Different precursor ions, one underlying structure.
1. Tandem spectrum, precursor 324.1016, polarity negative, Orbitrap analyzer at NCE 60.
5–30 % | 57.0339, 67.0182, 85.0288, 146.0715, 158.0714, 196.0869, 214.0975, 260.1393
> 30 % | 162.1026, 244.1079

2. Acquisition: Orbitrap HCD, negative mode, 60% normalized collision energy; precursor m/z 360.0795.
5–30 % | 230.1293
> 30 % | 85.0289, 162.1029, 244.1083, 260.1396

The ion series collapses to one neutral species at 325.1089 from 324.1016 as [M-H]-, 325.1101 from 360.0795 as [M+Cl]-.
formula: C14H19N3O4S
fragments: from the [M+Cl]- precursor, 260.1396 C14H18N3O2-; 244.1083 C13H14N3O2-; 230.1293 C13H16N3O-; 162.1029 C9H12N3-; 85.0289 C4H5O2-
smiles: Cc1cc2c(cc1NC(=O)C1CCOC1)N(C)S(=O)(=O)N2C
